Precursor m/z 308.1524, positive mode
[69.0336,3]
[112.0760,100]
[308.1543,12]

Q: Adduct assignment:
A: [M+H]+
Q: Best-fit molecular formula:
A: C16H22ClN3O
Q: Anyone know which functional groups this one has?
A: amide; tertiary amine; aniline nitrogen; benzene ring; piperazine; aryl chloride
Q: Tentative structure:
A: O=C(NCCN1CCN(c2ccc(Cl)cc2)CC1)C1CC1
Q: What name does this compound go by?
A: N-(2-(4-(4-chlorophenyl)piperazin-1-yl)ethyl)cyclopropanecarboxamide
Q: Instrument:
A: Orbitrap ID-X
Q: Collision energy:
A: NCE 30
